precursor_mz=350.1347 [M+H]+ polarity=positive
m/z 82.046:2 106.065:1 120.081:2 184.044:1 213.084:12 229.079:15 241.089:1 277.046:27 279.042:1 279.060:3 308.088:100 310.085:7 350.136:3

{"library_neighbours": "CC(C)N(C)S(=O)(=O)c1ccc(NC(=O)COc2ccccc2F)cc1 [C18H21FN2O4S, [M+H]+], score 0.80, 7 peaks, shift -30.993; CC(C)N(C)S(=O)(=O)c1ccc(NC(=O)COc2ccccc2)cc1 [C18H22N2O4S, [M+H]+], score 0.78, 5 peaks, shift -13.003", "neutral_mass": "349.1272", "candidate_formulas": "C14H21F2N3O3S (+0.7 ppm), C16H25ClFNO2S (-1.2 ppm), C11H20ClF4N5O (-5.2 ppm), C11H25F2N3O3S2 (-8.9 ppm); 74 CHNOPSFCl formulas within 10 ppm", "formula": "C14H21F2N3O3S", "groups": "sulfonamide; urea; benzene ring", "smiles": "C(F)(F)CNC(=O)NCc1ccc(S(=O)(=O)N(C)C(C)C)cc1", "instrument": "Bruker timsTOF Pro 2", "collision_energy": "20 eV", "ccs": "176.0"}
